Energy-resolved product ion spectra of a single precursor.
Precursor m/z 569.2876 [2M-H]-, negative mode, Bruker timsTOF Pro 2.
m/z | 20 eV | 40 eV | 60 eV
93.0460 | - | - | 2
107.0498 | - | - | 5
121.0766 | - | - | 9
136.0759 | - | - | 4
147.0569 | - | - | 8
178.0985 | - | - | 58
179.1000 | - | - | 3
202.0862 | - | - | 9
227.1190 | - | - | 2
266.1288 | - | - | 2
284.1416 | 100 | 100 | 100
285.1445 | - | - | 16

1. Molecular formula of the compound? C16H19N3O2
2. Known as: N-[(3-hydroxyphenyl)methyl]-N-methyl-5H,6H,7H,8H-imidazo[1,5-a]pyridine-6-carboxamide
3. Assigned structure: CN(Cc1cccc(O)c1)C(=O)C1CCc2cncn2C1
